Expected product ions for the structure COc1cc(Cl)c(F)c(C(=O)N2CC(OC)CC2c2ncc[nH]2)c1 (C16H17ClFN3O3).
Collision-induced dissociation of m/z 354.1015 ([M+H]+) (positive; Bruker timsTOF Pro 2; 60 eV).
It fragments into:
119.061	100
186.996	57
95.029	53
159.001	48
96.037	30
78.034	21
143.978	19
131.006	18
75.023	9
95.061	9
111.000	8
128.991	7
CCS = 180.9
